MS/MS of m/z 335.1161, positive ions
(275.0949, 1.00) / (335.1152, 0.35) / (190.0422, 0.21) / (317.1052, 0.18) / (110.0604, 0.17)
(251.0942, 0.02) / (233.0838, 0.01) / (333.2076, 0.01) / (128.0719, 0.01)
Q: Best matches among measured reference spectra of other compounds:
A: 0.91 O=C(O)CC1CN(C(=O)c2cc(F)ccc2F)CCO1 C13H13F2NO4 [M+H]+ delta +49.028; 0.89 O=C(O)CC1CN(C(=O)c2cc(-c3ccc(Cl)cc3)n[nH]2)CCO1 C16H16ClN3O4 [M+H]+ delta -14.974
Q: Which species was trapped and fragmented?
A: [M+H]+
Q: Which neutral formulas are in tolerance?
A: C15H15FN4O4 (+3.3 ppm), C17H19ClF4 (-6.9 ppm), C20H15FN2O2 (-8.8 ppm); 80 CHNOPSFCl formulas within 10 ppm
Q: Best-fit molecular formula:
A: C15H15FN4O4
Q: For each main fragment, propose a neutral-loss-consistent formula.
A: 317.1052 C15H14FN4O3+; 275.0949 C13H12FN4O2+; 190.0422 C9H5FN3O+; 110.0604 C6H8NO+
Q: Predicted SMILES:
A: O=C(O)CC1CN(C(=O)c2cnn(-c3ccc(F)cc3)n2)CCO1
Q: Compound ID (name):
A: 2-{4-[2-(4-fluorophenyl)-2H-1,2,3-triazole-4-carbonyl]morpholin-2-yl}acetic acid
Q: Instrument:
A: Bruker timsTOF Pro 2
Q: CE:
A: 20 eV
Q: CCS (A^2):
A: 174.5
